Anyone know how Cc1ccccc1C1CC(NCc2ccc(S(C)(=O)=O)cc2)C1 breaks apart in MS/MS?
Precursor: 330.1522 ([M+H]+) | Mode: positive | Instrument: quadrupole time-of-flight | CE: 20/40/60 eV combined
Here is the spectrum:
[77.040,3]
[79.055,3]
[91.055,11]
[103.055,4]
[105.071,38]
[107.050,6]
[115.055,15]
[117.071,16]
[127.055,2]
[128.063,9]
[129.071,15]
[130.079,28]
[143.086,6]
[145.102,100]
[186.059,7]
[330.153,26]
Ion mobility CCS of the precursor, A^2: 182.6
